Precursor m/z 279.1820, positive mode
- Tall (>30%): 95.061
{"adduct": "[M+H]+", "neutral_mass": "278.1743", "formula": "C14H22N4O2", "precursor_ion": "C14H23N4O2+", "fragments": "95.061 C5H7N2+", "groups": "amide; primary amine; pyrrolidine; imidazole", "smiles": "Cn1ccnc1COCC(=O)N1CC(N)C2(CCC2)C1", "instrument": "Bruker timsTOF Pro 2", "collision_energy": "60 eV", "ccs": "167.9"}
